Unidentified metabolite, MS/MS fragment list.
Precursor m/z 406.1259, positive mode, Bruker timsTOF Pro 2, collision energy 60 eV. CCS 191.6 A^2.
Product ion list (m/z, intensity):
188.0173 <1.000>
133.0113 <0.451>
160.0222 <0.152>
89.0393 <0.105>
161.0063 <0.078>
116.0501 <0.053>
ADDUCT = [M+H]+
FRAGMENTS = 188.0173 C10H6NOS+; 160.0222 C9H6NS+
FORMULA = C19H23N3O3S2
SMILES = O=C(c1ncsc1-c1ccccc1)N1CCC(S(=O)(=O)N2CCCC2)CC1
NAME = 1-(5-phenyl-1,3-thiazole-4-carbonyl)-4-(pyrrolidine-1-sulfonyl)piperidine
